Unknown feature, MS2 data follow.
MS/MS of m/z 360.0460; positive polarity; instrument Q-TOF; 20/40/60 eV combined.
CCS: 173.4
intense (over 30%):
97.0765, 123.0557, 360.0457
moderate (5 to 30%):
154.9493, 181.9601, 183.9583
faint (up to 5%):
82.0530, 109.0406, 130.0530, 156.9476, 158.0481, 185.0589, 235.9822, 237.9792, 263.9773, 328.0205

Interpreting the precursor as [M+H]+ gives M = 360.0460 - 1.0073, i.e. 359.0387 Da.
The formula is C15H14BrN5O (+1.5 ppm, RDBE 11).
Proposed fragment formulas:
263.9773 C10H7BrN3O+, loss of C5H8N2
235.9822 C9H7BrN3+, loss of C6H8N2O
154.9493 C6H4Br+, loss of C9H11N5O
123.0557 C6H7N2O+, loss of C9H8BrN3
97.0765 C5H9N2+, loss of C10H6BrN3O
Answer: C15H14BrN5O, Cc1cc(C(=O)Nc2cnn(-c3ccccc3Br)c2)n(C)n1
